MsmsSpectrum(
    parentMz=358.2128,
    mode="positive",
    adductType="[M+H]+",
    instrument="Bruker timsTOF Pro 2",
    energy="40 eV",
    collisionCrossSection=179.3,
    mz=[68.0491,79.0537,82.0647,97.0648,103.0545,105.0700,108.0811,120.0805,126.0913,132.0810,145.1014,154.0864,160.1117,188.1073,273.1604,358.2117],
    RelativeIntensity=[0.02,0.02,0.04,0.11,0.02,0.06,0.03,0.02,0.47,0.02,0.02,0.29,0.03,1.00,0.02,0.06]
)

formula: C20H27N3O3
groups: amide; lactam; secondary amine; benzene ring; pyrrolidine
name: rac-(3aR,7aR)-N-({4-[(2-oxopyrrolidin-1-yl)methyl]phenyl}methyl)-octahydropyrano[3,4-c]pyrrole-7a-carboxamide
smiles: O=C1CCCN1Cc1ccc(CNC(=O)C23CCOCC2CNC3)cc1
